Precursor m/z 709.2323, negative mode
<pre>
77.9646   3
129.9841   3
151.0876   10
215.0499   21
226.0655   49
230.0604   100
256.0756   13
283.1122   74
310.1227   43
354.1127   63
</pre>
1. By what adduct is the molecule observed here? [2M-H]-
2. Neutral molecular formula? C15H21N3O5S
3. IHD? 7
4. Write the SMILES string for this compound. CC1C2CN(S(=O)(=O)c3cnn(C4CCOCC4)c3)C1(C(=O)O)C2
5. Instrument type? Bruker timsTOF Pro 2
6. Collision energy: 60 eV
7. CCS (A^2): 247.1
